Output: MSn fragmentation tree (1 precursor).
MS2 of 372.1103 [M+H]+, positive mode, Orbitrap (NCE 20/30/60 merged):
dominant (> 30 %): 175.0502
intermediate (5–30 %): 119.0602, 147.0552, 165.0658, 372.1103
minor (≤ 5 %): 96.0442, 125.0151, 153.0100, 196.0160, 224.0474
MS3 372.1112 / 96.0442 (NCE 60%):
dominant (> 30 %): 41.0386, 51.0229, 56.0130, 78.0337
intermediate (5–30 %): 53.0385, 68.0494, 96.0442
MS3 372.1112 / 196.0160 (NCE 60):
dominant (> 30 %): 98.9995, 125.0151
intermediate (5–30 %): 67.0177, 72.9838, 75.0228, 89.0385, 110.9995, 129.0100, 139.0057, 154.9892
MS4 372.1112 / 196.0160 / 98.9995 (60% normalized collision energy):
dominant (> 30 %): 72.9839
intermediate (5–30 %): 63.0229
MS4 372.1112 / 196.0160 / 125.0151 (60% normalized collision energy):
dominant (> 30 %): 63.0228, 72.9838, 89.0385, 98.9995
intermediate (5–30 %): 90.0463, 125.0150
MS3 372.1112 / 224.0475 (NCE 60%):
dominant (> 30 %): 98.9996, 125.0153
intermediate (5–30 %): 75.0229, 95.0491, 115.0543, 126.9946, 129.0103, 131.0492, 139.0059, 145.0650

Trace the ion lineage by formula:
C19H19ClN3O3+, minus C14H13ClN2O2 gives C5H6NO+
C19H19ClN3O3+, minus C10H12N2O gives C9H7ClNO2+, minus C4H3NO2 gives C5H4Cl+
C19H19ClN3O3+, minus C10H12N2O gives C9H7ClNO2+, minus C2HNO2 gives C7H6Cl+
C19H19ClN3O3+, minus C8H8N2O gives C11H11ClNO2+
- Identify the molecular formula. C19H18ClN3O3
- Give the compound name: 5-[3-(2-chlorophenoxy)pyrrolidine-1-carbonyl]-1-methyl-2,3-dihydro-1H-1,3-benzodiazol-2-one
- Proposed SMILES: Cn1c(=O)[nH]c2cc(C(=O)N3CCC(Oc4ccccc4Cl)C3)ccc21
